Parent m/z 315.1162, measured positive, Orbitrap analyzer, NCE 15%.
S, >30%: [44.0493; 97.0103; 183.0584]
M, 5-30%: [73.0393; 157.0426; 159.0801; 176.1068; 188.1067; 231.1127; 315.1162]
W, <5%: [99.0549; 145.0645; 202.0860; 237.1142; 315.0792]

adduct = [M+H]+
precursor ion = C17H19N2O2S+
formula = C17H18N2O2S
rdbe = 10
smiles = CC(Cc1cc2ccccc2o1)NC(=O)NCc1cccs1
